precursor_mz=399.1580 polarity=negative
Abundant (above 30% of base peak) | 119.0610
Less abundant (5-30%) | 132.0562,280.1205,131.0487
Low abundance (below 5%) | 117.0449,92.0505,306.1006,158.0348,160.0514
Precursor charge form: [M-H]-. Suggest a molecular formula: C22H20N6O2. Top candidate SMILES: c1cccc(NC(=O)Nc2ccc(-c3noc(C4CCc5cn[nH]c5C4)n3)cc2)c1. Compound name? 3-phenyl-1-{4-[5-(4,5,6,7-tetrahydro-1H-indazol-6-yl)-1,2,4-oxadiazol-3-yl]phenyl}urea. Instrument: Bruker timsTOF Pro 2. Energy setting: stepped 20/40/60 eV. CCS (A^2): 223.5.
